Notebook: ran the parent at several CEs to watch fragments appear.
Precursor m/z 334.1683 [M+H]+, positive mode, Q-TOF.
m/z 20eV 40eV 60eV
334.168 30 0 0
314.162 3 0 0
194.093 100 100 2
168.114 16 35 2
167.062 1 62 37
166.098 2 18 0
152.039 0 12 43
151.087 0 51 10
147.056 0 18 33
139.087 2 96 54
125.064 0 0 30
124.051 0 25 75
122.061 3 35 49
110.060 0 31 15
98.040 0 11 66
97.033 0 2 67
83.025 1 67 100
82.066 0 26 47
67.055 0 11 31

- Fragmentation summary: 194.093 C9H12N3O2+, 168.114 C8H14N3O+, 167.062 C8H8FN2O+, 151.087 C8H11N2O+, 147.056 C8H7N2O+, 139.087 C7H11N2O+, 125.064 C7H8FN+, 124.051 C5H6N3O+
- Suggest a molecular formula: C16H20FN5O2
- Annotated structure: Cc1noc(C2CCCN(C(=O)NC(C)c3ccncc3F)C2)n1
